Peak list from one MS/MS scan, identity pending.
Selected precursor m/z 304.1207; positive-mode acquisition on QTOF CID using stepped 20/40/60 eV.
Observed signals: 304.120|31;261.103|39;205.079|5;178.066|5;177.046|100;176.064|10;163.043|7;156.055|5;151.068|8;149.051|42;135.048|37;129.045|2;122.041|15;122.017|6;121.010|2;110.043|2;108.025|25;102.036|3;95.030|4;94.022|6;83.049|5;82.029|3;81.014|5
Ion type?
[M+H]+
Uncharged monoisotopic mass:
303.1132
Which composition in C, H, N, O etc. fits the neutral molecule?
C14H14FN5O2
What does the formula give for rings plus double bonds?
10
Candidate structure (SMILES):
Cc1nnnn1-c1ccc(C(=O)N2C3COCC2C3)c(F)c1
